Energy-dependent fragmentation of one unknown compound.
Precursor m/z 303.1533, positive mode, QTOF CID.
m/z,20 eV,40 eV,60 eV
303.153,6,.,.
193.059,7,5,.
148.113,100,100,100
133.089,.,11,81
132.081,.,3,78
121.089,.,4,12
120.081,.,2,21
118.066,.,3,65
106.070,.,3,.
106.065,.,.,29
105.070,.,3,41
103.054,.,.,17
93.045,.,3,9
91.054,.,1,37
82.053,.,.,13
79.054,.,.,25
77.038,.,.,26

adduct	[M+H]+
formula	C17H22N2OS
smiles	CC(Nc1ccc(C)c(C)c1)C(=O)NCCc1cccs1
name	2-[(3,4-dimethylphenyl)amino]-N-[2-(thiophen-2-yl)ethyl]propanamide
